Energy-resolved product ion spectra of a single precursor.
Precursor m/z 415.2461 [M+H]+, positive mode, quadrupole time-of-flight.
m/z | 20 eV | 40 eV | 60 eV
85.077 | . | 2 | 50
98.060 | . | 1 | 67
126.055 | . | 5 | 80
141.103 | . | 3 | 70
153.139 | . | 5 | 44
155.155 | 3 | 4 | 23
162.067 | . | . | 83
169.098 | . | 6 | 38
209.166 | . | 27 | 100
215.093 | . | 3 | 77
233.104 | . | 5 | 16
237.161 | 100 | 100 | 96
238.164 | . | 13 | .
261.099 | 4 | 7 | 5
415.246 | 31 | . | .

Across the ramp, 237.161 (C13H21N2O2+) is the base peak at the low end and 209.166 (C12H21N2O+) at the high end.
Formula: C21H30N6O3. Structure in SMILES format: Cn1c(=O)n(C)c2nc(NC(=O)CCC(=O)N3CCN(C4CCCC4)CC3)ccc21.
